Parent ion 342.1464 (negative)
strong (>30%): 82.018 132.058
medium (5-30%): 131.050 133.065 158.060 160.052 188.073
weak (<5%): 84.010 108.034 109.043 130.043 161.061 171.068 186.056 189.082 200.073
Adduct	[M-H]-
Neutral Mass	343.1532
Candidate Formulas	C18H27ClFNS (0.0 ppm), C10H23ClFN7O3 (+0.5 ppm), C18H21N3O4 (+1.4 ppm), C15H25N3O4S (-8.5 ppm); 52 CHNOPSFCl formulas within 10 ppm
Formula	C18H21N3O4
Precursor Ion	C18H20N3O4-
Smiles	COc1ccc(C(=O)NC2COCC2Oc2cn[nH]c2)cc1C1CC1
Instrument	Bruker timsTOF Pro 2
Collision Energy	60 eV
Ccs	185.8
